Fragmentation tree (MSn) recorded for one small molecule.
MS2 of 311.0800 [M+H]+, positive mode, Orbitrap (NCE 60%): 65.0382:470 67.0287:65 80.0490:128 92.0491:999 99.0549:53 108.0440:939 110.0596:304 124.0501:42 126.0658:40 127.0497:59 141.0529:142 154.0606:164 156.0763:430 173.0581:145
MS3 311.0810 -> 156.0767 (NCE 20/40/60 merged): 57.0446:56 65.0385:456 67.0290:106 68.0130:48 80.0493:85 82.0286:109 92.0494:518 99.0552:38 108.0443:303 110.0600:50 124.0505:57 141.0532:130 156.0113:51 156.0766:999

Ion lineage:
C12H15N4O4S+ -(C6H5NO2S)-> C6H10N3O2+
- Top-ranked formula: C12H14N4O4S
- Identify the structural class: Benzenoids > Benzene and substituted derivatives > Benzenesulfonamides
- Give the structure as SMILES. COc1cc(NS(=O)(=O)c2ccc(N)cc2)nc(OC)n1
- What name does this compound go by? sulfadimethoxine
